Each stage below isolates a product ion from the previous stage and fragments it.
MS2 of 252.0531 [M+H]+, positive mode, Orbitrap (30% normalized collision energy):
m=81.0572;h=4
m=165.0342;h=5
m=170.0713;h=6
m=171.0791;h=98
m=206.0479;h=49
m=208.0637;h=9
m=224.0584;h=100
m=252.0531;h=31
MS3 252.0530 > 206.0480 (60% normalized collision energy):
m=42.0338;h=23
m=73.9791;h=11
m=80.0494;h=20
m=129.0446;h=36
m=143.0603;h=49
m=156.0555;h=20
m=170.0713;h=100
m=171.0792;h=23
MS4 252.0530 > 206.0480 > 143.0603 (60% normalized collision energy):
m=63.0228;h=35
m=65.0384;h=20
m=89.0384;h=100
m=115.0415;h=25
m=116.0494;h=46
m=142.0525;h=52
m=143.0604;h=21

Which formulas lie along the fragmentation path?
C11H11ClN3O2+ -(CH2O2)-> C10H9ClN3+
Q: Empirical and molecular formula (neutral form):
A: C11H10ClN3O2
Q: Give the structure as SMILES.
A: Cc1cc(C)n(-c2ccc(Cl)c(C(=O)O)n2)n1
